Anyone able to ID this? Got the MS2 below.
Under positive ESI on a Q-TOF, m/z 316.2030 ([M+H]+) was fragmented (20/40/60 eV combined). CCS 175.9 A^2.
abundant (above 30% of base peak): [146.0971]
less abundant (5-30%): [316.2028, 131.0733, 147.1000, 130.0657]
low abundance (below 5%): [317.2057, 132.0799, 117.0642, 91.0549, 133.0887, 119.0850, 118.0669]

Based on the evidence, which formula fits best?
C18H25N3O2
Annotation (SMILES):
CC(=O)NC1CCCN(C(=O)CN2CCc3cccc(C)c32)C1
Any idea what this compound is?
N-{1-[2-(7-methyl-2,3-dihydro-1H-indol-1-yl)acetyl]piperidin-3-yl}acetamide
